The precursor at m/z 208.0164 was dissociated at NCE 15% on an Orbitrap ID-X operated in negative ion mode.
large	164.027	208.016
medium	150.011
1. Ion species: [M-H]-
2. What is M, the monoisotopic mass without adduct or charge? 209.0244
3. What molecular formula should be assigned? C10H8ClNO2
4. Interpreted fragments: 164.027 C9H7ClN-; 150.011 C8H5ClN-
5. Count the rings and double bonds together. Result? 7
6. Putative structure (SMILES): c1cc(Cl)cc2c1ccn2CC(=O)O
